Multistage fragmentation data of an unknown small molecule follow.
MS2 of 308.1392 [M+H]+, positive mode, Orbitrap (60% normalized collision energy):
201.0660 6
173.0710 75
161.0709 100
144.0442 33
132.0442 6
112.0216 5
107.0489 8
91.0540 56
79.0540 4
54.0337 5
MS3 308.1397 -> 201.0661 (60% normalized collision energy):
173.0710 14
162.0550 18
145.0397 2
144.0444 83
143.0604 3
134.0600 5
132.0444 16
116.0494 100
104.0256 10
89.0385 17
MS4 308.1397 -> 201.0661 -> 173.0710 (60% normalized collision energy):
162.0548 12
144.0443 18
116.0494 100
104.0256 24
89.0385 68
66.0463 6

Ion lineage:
C18H18N3O2+ -(C7H9N)-> C11H9N2O2+ -(CO)-> C10H9N2O+
- Predicted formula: C18H17N3O2
- Assigned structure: Cc1nc(OCC(=O)NCc2ccccc2)c2ccccc2n1
